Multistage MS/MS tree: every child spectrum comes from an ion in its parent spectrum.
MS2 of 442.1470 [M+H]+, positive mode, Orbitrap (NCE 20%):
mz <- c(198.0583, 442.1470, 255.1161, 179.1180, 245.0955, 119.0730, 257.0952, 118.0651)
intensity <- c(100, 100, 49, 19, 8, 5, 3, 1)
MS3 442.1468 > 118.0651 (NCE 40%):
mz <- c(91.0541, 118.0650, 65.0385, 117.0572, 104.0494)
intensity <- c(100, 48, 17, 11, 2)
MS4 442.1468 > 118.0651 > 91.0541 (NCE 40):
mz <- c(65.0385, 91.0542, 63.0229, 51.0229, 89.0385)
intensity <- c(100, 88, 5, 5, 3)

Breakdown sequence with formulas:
C19H28N3O5S2+ -(C11H20N2O5S2)-> C8H8N+ -(CHN)-> C7H7+
Q: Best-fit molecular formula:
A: C19H27N3O5S2
Q: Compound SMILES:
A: S(C)(=O)(=O)Nc1ccc(OCCN(C)CCc2ccc(NS(C)(=O)=O)cc2)cc1
Q: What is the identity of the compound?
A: Dofetilide
